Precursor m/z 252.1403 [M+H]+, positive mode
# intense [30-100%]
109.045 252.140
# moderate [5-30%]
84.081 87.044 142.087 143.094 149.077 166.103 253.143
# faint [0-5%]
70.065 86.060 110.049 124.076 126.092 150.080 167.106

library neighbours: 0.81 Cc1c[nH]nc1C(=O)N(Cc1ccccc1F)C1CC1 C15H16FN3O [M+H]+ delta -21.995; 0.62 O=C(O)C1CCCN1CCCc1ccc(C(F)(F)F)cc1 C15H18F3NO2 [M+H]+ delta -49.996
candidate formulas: C14H18FNO2 (+3.5 ppm), C17H17NO (+8.0 ppm), C7H15F2N7O (+9.6 ppm); 8 CHNOPSFCl formulas within 10 ppm
formula: C14H18FNO2
precursor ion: C14H19FNO2+
smiles: O=C(O)CCCN(Cc1cccc(F)c1)C1CC1
instrument: Bruker timsTOF Pro 2
collision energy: 20 eV
ccs: 152.5
